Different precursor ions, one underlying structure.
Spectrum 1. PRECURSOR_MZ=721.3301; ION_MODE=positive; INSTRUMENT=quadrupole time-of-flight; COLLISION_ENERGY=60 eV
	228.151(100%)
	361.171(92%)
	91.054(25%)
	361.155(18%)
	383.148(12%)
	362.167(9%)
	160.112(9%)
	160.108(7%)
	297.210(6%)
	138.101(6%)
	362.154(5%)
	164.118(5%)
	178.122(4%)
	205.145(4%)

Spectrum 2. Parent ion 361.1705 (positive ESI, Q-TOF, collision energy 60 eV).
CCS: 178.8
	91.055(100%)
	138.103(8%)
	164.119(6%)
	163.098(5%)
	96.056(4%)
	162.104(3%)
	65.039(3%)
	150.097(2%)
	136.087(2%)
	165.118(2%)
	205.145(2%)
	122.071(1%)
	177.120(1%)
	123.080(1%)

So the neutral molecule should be 360.1614 from 721.3301 as [2M+H]+, 360.1632 from 361.1705 as [M+H]+.
- Molecular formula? C18H24N4O2S
- Fragmentation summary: from the [2M+H]+ precursor, 205.145 C11H17N4+, 164.118 C9H14N3+, 138.101 C7H12N3+, 91.054 C7H7+
- Connectivity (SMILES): O=S(=O)(Cc1ccccc1)N1CCCC1c1nnc2n1CCCCC2
